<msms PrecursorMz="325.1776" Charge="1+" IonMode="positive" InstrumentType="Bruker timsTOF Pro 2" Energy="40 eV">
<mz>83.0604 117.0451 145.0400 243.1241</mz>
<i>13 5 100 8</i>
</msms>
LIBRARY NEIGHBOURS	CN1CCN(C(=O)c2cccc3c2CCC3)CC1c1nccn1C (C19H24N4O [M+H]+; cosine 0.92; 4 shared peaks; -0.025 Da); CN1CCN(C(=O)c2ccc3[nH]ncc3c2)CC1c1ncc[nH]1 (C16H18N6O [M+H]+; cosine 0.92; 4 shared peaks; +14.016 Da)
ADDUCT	[M+H]+
CANDIDATE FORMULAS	C17H20N6O (+1.4 ppm), C13H28N2O5S (-4.8 ppm), C19H26F2S (-6.2 ppm), C14H30ClN2O2P (-9.3 ppm); 35 CHNOPSFCl formulas within 10 ppm
FORMULA	C17H20N6O
PRECURSOR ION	C17H21N6O+
SMILES	c1(C2CN(C(=O)c3ccc4[nH]cnc4c3)CCN2C)nccn1C
